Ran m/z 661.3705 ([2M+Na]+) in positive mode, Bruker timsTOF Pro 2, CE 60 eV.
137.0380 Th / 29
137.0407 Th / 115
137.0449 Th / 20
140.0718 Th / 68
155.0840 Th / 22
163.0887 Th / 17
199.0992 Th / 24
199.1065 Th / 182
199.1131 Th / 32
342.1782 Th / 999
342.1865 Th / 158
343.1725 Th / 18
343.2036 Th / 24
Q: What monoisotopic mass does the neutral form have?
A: 319.1896
Q: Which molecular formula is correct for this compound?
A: C17H25N3O3
Q: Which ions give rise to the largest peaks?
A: 342.1782 C17H25N3NaO3+, 140.0718 C7H10NO2+
Q: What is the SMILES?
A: O1CCC2(CC1)C(O)CC2NC(=O)c1cn(C)nc1C1CCC1
